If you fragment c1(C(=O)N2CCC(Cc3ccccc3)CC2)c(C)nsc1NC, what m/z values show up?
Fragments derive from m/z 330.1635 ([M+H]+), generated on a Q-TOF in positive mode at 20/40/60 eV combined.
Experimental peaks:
major, above 30% of base peak | 330.1643, 155.0280, 176.1439
moderate, 5-30% | 114.0013, 91.0546, 128.0168, 86.0058
minor, below 5% | 157.0248, 74.0060, 82.0288, 117.0703, 84.9743, 126.0011
